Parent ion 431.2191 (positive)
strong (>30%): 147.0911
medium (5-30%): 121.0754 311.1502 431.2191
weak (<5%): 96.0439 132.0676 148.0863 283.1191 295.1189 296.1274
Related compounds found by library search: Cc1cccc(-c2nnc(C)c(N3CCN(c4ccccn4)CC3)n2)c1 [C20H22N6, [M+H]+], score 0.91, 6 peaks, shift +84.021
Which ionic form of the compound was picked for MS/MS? [M+H]+
Formula: C24H26N6O2
Structure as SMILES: COc1ccc(-c2cc3nc(C)cc(N4CCN(c5ccccn5)CC4)n3n2)cc1OC
Instrument: Orbitrap ID-X
Collision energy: 45% (normalized)
